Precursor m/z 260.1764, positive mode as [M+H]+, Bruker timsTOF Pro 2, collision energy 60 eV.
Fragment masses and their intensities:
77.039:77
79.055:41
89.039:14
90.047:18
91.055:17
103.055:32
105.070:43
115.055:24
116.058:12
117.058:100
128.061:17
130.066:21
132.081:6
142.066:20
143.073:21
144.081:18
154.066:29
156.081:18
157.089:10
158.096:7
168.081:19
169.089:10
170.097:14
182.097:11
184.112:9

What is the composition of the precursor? C15H22N3O+. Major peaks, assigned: 105.070 C8H9+, 103.055 C8H7+, 91.055 C7H7+, 90.047 C7H6+, 89.039 C7H5+, 77.039 C6H5+. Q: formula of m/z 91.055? C7H7+. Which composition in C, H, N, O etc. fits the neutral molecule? C15H21N3O. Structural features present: alcohol, benzene ring. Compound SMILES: CCC(C)(O)Cc1cn(-c2c(C)cccc2C)nn1.
